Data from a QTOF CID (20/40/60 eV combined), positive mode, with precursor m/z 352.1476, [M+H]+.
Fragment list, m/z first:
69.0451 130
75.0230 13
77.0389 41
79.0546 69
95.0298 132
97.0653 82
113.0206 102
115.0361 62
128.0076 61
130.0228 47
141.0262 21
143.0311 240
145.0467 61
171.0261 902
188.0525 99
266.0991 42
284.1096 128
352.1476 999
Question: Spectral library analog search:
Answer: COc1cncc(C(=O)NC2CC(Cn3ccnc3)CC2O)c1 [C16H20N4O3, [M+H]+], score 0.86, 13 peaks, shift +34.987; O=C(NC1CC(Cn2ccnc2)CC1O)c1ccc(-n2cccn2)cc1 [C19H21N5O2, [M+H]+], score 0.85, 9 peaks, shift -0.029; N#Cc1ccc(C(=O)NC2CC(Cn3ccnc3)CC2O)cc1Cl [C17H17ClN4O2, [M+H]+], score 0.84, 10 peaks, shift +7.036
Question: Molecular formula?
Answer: C17H19F2N3O3
Question: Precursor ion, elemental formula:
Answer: C17H20F2N3O3+
Question: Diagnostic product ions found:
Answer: 77.0389 = phenyl
Question: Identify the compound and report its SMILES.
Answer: C(=O)(NC1CC(Cn2ccnc2)CC1O)c1cc(F)c(F)c(OC)c1
